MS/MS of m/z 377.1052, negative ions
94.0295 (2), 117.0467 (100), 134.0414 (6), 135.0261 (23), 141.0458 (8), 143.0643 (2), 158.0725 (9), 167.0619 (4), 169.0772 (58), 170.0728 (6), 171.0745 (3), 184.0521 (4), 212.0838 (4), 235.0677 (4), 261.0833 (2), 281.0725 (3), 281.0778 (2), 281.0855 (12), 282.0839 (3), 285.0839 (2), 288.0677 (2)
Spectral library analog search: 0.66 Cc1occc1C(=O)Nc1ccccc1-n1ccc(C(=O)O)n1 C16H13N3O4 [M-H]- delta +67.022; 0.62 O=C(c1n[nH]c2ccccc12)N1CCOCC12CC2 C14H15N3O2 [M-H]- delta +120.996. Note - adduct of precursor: [M-H]-. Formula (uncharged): C20H15FN4O3. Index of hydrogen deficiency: 15. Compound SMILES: O=C(O)CCCc1nc2ccccc2c2nc(=O)c(-c3ccc(F)cc3)nn12. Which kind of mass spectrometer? Bruker timsTOF Pro 2. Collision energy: 60 eV. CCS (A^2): 187.9.
